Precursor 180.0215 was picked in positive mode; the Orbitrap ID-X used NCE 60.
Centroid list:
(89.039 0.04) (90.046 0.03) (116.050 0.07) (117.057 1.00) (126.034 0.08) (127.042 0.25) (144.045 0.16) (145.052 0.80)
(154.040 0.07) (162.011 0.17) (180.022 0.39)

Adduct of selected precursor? [M+H]+
Formula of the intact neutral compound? C9H6ClNO
What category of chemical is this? Organoheterocyclic compounds > Quinolines and derivatives > Haloquinolines
Structure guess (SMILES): c1cnc2c(O)ccc(Cl)c2c1
Molecule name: 5-CHLORO-8-HYDROXYQUINOLINE
